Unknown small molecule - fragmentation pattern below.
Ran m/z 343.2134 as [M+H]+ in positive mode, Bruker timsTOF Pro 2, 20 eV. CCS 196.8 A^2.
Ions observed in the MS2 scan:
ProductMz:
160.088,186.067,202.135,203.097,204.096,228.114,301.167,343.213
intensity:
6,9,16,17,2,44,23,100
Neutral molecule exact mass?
342.2056
Formula, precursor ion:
C19H27N4O2+
Assigned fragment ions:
301.167 C16H21N4O2+; 228.114 C13H14N3O+; 202.135 C12H16N3+; 186.067 C10H8N3O+; 160.088 C9H10N3+
m/z 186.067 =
C10H8N3O+
Which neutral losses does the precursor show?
C3H6 (propene) to 301.167
Neutral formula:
C19H26N4O2
Number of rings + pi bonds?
9
Contained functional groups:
alcohol; urea; benzene ring; pyrazole
Which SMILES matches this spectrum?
CC(C)n1nc(-c2ccccc2)cc1NC(=O)NC1CCC(O)CC1
